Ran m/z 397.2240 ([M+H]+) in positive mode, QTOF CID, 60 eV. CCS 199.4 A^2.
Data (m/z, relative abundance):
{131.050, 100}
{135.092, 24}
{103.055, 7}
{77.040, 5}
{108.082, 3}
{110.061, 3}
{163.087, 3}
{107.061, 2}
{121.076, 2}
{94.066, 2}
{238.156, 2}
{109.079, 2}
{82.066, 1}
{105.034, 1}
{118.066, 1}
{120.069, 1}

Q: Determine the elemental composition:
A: C22H28N4O3
Q: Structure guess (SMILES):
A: COCCN1C(=O)CC(CNCc2cc3ccccc3o2)C1c1cnn(C)c1C
